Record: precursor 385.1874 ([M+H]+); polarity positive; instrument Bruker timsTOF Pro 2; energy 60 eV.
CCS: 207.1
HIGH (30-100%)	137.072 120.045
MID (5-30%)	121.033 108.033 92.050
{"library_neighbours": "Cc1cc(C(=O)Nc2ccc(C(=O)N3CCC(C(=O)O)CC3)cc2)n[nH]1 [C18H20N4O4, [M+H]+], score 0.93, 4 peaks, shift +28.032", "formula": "C20H24N4O4", "precursor_ion": "C20H25N4O4+", "groups": "carboxylic acid; amide; benzene ring; piperidine; pyrazole", "name": "1-[4-(3-propyl-1H-pyrazole-5-amido)benzoyl]piperidine-4-carboxylic acid", "smiles": "CCCc1cc(C(=O)Nc2ccc(C(=O)N3CCC(C(=O)O)CC3)cc2)[nH]n1"}
